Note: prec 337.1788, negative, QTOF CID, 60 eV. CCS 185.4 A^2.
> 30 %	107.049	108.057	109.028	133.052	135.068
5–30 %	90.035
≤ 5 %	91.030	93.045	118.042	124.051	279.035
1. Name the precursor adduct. [M-H]-
2. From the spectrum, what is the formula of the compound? C18H22N6O
3. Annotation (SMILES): COC1CN(Cc2cn(C)nc2-c2ccccc2)CC1c1c[nH]nn1
